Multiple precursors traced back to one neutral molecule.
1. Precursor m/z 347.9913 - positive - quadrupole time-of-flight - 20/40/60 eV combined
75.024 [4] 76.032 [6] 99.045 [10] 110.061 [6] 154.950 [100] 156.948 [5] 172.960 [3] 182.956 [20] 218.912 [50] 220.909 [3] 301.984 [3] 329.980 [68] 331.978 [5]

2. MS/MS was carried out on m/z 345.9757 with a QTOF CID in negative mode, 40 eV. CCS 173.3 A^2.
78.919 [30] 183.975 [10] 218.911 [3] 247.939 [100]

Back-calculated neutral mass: 346.9840 from 347.9913 as [M+H]+; 346.9830 from 345.9757 as [M-H]-.
Formula	C12H14BrNO4S
Fragments	from the [M-H]- precursor, 247.939 C7H7BrNO2S-, 78.919 Br-
Smiles	CN(C1CC(C(=O)O)C1)S(=O)(=O)c1ccc(Br)cc1
